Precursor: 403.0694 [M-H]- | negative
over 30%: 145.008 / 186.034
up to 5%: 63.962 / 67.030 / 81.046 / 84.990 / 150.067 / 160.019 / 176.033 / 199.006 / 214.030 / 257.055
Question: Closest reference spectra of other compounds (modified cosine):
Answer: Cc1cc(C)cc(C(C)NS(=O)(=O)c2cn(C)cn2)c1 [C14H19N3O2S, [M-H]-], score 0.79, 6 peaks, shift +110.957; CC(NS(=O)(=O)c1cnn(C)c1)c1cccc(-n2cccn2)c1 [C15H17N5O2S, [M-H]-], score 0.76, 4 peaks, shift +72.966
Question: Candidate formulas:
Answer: C15H15F3N4O4S (+0.2 ppm), C26H10F2N2O (+1.4 ppm), C10H19ClF2N8OS2 (-3.2 ppm); 123 CHNOPSFCl formulas within 5 ppm
Question: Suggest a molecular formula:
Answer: C15H15F3N4O4S
Question: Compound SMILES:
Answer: Cn1cnc(S(=O)(=O)NC2CCN(c3cccc(OC(F)(F)F)c3)C2=O)c1
Question: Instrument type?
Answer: Orbitrap ID-X
Question: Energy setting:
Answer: 30% (normalized)
